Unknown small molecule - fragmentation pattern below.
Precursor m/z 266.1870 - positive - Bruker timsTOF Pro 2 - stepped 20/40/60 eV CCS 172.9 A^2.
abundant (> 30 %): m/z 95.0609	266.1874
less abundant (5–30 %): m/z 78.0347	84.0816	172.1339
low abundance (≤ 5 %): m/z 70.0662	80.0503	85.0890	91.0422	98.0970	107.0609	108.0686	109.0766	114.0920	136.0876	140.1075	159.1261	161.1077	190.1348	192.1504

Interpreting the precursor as [M+H]+ gives M = 266.1870 - 1.0073, i.e. 265.1797 Da.
Only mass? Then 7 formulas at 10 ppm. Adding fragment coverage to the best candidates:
C11H24FN3O3 -1.7 ppm, 28%
C14H23N3O2 +2.6 ppm, 79%
C12H28NO3P -3.6 ppm, 28%
C7H20FN9O +8.4 ppm, 15%
best_formula=C14H23N3O2 ppm_error=+2.6 rdbe=5
Formulas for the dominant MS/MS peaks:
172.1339 C9H18NO2+, loss of C5H6N2
108.0686 C6H8N2+, loss of C8H16NO2
95.0609 C5H7N2+, loss of C9H17NO2
84.0816 C5H10N+, loss of C9H14N2O2
78.0347 C5H4N+, loss of C9H20N2O2
Output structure COCC1CN(Cc2ccnc(N)c2)CC(C)(C)O1, formula C14H23N3O2.
